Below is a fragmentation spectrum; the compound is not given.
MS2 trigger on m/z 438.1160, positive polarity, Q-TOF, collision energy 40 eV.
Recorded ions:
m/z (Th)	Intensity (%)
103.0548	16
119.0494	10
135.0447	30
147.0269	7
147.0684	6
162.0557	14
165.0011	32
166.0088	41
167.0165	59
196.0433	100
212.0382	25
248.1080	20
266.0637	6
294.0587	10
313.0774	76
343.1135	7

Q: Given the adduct [M+H]+, what is the neutral mass? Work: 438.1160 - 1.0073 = 437.1087 Da.
formula_candidates=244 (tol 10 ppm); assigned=C19H23N3O5S2; error=+1.9 ppm; rdbe=10
Formulas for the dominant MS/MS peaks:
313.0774 C17H15NO3S+, loss of C2H9N2O2S
212.0382 C9H10NO3S+, loss of C10H14N2O2S
196.0433 C9H10NO2S+, loss of C10H14N2O3S
167.0165 C8H7O2S+, loss of C11H17N3O3S
165.0011 C8H5O2S+, loss of C11H19N3O3S
Bond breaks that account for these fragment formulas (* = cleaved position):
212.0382 *C(=O)c1cc(S(=O)(=O)NC)ccc1C
The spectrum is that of N-methyl-2-[2-methyl-5-(methylsulfamoyl)benzoyl]-1,2,3,4-tetrahydroisoquinoline-5-sulfonamide, C19H23N3O5S2, SMILES CNS(=O)(=O)c1ccc(C)c(C(=O)N2CCc3c(cccc3S(=O)(=O)NC)C2)c1.
